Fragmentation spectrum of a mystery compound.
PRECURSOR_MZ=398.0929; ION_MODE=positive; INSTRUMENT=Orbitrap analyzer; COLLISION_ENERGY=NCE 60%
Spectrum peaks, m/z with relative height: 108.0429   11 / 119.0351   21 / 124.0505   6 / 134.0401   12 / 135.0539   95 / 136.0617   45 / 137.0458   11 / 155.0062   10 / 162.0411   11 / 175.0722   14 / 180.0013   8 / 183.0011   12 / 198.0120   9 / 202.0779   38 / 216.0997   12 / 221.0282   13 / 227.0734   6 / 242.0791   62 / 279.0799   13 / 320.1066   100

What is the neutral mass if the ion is [M+H]+? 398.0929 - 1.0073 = 397.0856 Da.
Elemental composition C18H13ClFN7O (+0.5 ppm, RDBE 15), picked from 91 formulas within 5 ppm.
How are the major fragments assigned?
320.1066 C16H11FN7+, loss of C2H3ClO
242.0791 C10H8N7O+, loss of C8H6ClF
221.0282 C11H7ClFN2+, loss of C7H7N5O
216.0997 C9H10N7+, loss of C9H4ClFO
202.0779 C11H9FN3+, loss of C7H5ClN4O
183.0011 C9H5ClFO+, loss of C9H9N7
119.0351 C5H3N4+, loss of C13H11ClFN3O
Substructures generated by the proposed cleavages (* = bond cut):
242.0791 *C(=O)Nc1c(*)c(C)nn1-c1ncnc2nc[nH]c12
216.0997 *Nc1c(*)c(C)nn1-c1ncnc2nc[nH]c12
183.0011 *C(=O)CC(*)c1ccc(F)cc1Cl
119.0351 *c1ncnc2nc[nH]c12
Spectrum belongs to TM-N1324 (C18H13ClFN7O); structure given as Cc1nn(-c2ncnc3nc[nH]c23)c2c1C(c1ccc(F)cc1Cl)CC(=O)N2.
